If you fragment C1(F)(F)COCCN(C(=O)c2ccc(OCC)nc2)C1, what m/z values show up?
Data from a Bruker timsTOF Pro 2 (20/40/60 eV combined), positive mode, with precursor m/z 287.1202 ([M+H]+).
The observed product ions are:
78.035 37
94.029 49
106.029 46
120.026 155 C4H4F2NO+
122.024 34
124.040 185
134.042 33 C5H6F2NO+
164.053 99 C6H8F2NO2+
190.068 51
239.084 43 C11H12FN2O3+
259.090 999 C11H13F2N2O3+
287.121 694 C13H17F2N2O3+
